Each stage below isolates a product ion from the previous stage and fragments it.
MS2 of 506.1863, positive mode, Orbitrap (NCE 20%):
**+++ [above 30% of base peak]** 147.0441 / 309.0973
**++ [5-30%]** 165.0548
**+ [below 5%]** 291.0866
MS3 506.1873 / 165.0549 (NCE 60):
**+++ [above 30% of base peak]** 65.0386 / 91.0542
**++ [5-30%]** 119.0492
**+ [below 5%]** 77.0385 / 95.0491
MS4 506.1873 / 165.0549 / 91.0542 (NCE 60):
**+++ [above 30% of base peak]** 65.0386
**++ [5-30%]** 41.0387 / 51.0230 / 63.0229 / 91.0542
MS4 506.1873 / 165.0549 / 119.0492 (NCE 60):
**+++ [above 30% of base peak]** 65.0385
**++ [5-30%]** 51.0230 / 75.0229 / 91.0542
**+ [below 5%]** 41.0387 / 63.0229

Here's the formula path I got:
C21H32NO13+, minus C12H23NO10 gives C9H9O3+, minus C2H2O3 gives C7H7+
C21H32NO13+, minus C12H23NO10 gives C9H9O3+, minus CH2O2 gives C8H7O+
Question: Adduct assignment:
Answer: [M+NH4]+
Question: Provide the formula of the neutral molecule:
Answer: C21H28O13
Question: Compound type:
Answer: Cinnamic acids and derivatives / Hydroxycinnamic acids and derivatives
Question: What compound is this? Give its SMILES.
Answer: O=C(C=Cc1ccc(O)cc1)OCC1OC(O)C(OC2OC(CO)C(O)C(O)C2O)C(O)C1O
